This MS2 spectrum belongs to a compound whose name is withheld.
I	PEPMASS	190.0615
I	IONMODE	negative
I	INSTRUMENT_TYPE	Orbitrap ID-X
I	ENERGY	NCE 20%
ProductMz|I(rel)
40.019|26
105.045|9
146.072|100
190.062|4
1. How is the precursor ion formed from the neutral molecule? [M-H]-
2. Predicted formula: C9H9N3O2
3. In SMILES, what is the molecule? Cn1cccc1-c1cc(C(=O)O)[nH]n1
